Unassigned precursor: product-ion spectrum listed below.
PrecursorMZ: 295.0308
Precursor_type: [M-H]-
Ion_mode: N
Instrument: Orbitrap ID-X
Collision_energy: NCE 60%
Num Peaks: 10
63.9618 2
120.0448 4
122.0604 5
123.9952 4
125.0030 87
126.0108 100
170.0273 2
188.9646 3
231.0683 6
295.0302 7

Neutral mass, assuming [M-H]-: 295.0308 + 1.0073 = 296.0381 Da.
Accurate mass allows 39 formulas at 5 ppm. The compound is C13H13ClN2O2S (-1.9 ppm, 8 rings plus double bonds).
Fragment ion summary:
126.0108 C6H5ClN-, loss of C7H7NO2S
123.9952 C6H3ClN-, loss of C7H9NO2S
Cleaved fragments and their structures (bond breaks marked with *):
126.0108 *Nc1ccc(Cl)cc1
123.9952 *Nc1ccc(Cl)cc1
Confirmed: Cc1ccc(S(=O)(=O)Nc2ccc(Cl)cc2)cc1N (C13H13ClN2O2S).
Exact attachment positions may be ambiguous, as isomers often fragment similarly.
